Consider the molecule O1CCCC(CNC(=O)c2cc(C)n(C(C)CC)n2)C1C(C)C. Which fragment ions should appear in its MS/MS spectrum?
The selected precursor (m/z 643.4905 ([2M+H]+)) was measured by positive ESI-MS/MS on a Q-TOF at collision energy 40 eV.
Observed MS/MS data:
#m/e	Abundance
165.1043	9.4
182.1296	11.8
194.1286	4.6
322.2505	100.0
CCS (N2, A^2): 268.4
